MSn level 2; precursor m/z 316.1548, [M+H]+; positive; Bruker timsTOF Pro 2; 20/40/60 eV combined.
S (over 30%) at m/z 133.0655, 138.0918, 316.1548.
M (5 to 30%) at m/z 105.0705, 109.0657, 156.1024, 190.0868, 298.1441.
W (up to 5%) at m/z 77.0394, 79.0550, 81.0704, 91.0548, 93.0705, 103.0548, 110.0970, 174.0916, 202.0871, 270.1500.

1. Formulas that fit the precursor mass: C18H21NO4 (+1.5 ppm), C13H22ClN5O2 (+4.2 ppm), C8H23Cl2N9 (+6.9 ppm), C13H27F2NOS2 (-8.5 ppm); 35 CHNOPSFCl formulas within 10 ppm
2. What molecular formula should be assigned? C18H21NO4
3. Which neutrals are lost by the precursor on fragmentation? H2O (water) to 298.1441
4. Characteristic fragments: 77.0394 = phenyl
5. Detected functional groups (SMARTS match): carboxylic acid, amide, benzene ring, piperidine
6. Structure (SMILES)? O=C(O)C1CC12CCN(C(=O)Cc1ccc3c(c1)CCO3)CC2
